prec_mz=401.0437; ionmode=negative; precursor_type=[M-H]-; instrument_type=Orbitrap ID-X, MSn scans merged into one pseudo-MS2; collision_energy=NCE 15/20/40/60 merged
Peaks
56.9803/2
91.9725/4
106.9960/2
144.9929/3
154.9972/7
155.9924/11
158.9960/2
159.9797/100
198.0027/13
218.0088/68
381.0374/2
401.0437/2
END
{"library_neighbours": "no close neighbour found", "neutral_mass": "402.0520", "candidate_formulas": "C9H11ClF4N10S (-0.9 ppm), C16H16F2N2O4S2 (-2.4 ppm), C13H17F2O10P (-4.4 ppm), C14H15F4O7P (+4.5 ppm); 137 CHNOPSFCl formulas within 5 ppm", "formula": "C16H16F2N2O4S2", "fragments": "218.0088 C8H6F2NO2S-; 198.0027 C8H5FNO2S-; 159.9797 C6H2F2OS-", "class": "Benzenesulfonamides", "groups": "amide, sulfonamide, thioether, benzene ring, aryl fluoride", "name": "PEPA", "smiles": "NC(=O)COc1c(F)cc(SCCNS(=O)(=O)c2ccccc2)cc1F"}
